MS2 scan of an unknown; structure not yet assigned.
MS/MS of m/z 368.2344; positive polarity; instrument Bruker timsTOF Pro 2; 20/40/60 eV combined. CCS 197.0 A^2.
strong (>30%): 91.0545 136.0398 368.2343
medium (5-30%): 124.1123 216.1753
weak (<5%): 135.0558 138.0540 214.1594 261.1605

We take [M+H]+, so the intact neutral weighs 368.2344 - 1.0073 = 367.2271 Da.
Neutral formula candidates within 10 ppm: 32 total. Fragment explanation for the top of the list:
C19H30FN3O3 0.0 ppm, 98%
C20H34NO3P -1.4 ppm, 94%
C21H34ClNO2 -1.9 ppm, 91%
C22H29N3O2 +3.1 ppm, 98%
C19H33N3O2S -6.1 ppm, 98%
Fragment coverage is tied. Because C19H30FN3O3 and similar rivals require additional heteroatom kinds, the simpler C22H29N3O2 is chosen (+3.1 ppm; RDBE 10).
Interpretation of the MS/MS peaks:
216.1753 C15H22N+, loss of C7H8N2O2
214.1594 C15H20N+, loss of C7H10N2O2
136.0398 C7H6NO2+, loss of C15H24N2
124.1123 C8H14N+, loss of C14H16N2O2
91.0545 C7H7+, loss of C15H23N3O2; benzyl/tropylium
Matched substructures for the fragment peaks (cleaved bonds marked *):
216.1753 *CC1(CC)CCN(Cc2ccccc2)CC1
214.1594 *CC1(CC)CCN(Cc2ccccc2)CC1
136.0398 *C(=O)c1cccn(C)c1=O
91.0545 *Cc1ccccc1
Solution: N-[(1-benzyl-4-ethylpiperidin-4-yl)methyl]-1-methyl-2-oxo-1,2-dihydropyridine-3-carboxamide (C22H29N3O2), SMILES CCC1(CNC(=O)c2cccn(C)c2=O)CCN(Cc2ccccc2)CC1.
